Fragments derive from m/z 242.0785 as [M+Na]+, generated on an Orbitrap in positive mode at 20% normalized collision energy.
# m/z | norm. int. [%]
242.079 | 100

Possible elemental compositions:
C10H15F2NS (-0.2 ppm), C12H13NO3 (-1.2 ppm), C7H14ClN5O (+2.7 ppm), C6H14N5O2P (+3.5 ppm), C7H13F4NO2 (+4.7 ppm)
Empirical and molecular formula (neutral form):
C12H13NO3
Ring/double-bond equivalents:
7
